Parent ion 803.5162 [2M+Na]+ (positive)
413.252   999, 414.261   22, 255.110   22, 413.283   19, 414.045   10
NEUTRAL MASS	390.2631
FORMULA	C21H34N4O3
RDBE	7
SMILES	Cc1cccc(NC(=O)CN(C)CC(=O)NCC(C)(C)N2CCOCC2)c1C
NAME	2-({[(2,3-dimethylphenyl)carbamoyl]methyl}(methyl)amino)-N-[2-methyl-2-(morpholin-4-yl)propyl]acetamide
INSTRUMENT	Bruker timsTOF Pro 2
COLLISION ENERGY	40 eV
CCS	293.0
